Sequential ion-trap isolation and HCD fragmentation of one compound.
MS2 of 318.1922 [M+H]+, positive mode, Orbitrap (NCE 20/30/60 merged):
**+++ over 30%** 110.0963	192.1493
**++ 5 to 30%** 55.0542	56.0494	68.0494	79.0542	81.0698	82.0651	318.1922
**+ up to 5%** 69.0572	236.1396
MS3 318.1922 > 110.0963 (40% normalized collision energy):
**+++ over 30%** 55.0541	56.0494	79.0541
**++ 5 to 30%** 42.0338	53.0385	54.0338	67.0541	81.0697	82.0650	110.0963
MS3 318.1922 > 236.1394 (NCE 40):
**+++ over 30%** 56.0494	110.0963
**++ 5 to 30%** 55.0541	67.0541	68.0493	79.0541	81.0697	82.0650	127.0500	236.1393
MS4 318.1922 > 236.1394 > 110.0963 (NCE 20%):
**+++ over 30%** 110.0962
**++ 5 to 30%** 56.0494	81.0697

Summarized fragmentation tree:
C16H24N5O2+ -(C9H12N4O2)-> C7H12N+
C16H24N5O2+ -(C4H6N2)-> C12H18N3O2+ -(C5H6N2O2)-> C7H12N+
Formula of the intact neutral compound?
C16H23N5O2
Suggested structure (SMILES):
COc1cnc(OC2CCN(CCn3cc(C)cn3)CC2)nc1
